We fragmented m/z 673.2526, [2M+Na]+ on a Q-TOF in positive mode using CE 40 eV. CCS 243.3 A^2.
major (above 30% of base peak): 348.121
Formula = C19H19NO4
